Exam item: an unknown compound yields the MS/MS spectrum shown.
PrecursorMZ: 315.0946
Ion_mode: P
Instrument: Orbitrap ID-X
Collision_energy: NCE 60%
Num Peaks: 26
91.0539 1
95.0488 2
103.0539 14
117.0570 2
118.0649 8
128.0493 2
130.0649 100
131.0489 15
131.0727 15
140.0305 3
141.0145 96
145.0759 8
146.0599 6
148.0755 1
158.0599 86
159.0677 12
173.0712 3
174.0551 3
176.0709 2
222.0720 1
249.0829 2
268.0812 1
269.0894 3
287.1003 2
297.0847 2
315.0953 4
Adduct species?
[M+H]+
Exact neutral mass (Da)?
314.0867
Report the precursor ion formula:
C17H13F2N2O2+
Molecular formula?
C17H12F2N2O2
Hydrogen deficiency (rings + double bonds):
12
Substructure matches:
amide; benzene ring; pyridine; furan; aryl fluoride
Tentative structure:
O=C(NCc1ccc(-c2ccoc2)nc1)c1c(F)cccc1F
